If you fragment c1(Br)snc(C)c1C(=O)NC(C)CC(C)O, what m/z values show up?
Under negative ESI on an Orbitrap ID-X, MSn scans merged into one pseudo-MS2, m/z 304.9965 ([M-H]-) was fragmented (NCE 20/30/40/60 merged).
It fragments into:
78.919  100 = Br-
127.051  86
175.917  40 = C4H3BrNS-
109.041  36
41.998  36 = CNO-
134.891  34
56.980  22
128.071  12 = C6H10NO2-
44.014  12 = CH2NO-
70.029  8 = C3H4NO-
